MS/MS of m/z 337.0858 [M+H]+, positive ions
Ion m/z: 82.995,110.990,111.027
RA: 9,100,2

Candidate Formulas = C14H14FN4O3P (-0.7 ppm), C15H16N2O5S (+1.6 ppm), C17H14F2O5 (-7.2 ppm), C11H9F5N6O (+8.1 ppm); 102 CHNOPSFCl formulas within 10 ppm
Formula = C15H16N2O5S
Smiles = O=C(O)C1CCCCN1S(=O)(=O)c1ccccc1-c1ccno1
Instrument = Bruker timsTOF Pro 2
Collision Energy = 60 eV
Ccs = 174.3
